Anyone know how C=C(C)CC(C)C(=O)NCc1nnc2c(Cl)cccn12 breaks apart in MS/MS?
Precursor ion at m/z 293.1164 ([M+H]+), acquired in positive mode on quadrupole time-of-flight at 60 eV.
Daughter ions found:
mz = [181.031, 180.033, 166.018, 154.018, 129.022, 127.007, 111.996, 102.034, 99.996, 92.037, 76.019, 75.024]
relInt = [20, 19, 19, 100, 6, 68, 41, 17, 61, 19, 5, 5]
Collision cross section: 164.7
